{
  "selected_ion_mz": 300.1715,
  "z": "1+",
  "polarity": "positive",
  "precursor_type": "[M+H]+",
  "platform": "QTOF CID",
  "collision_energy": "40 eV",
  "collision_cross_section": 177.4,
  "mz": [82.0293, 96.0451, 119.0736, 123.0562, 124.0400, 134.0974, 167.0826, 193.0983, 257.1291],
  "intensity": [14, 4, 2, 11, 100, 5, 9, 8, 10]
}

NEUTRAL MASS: 299.1634
PRECURSOR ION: C17H22N3O2+
FRAGMENTS: 257.1291 C15H17N2O2+, 193.0983 C10H13N2O2+, 167.0826 C8H11N2O2+, 134.0974 C9H12N+, 124.0400 C6H6NO2+, 123.0562 C6H7N2O+, 96.0451 C5H6NO+, 82.0293 C4H4NO+
FORMULA: C17H21N3O2
RDBE: 9
GROUPS: amide; aniline nitrogen; benzene ring; piperazine
SMILES: Cc1cccc(N2CCN(C(=O)c3nc(C)oc3C)CC2)c1
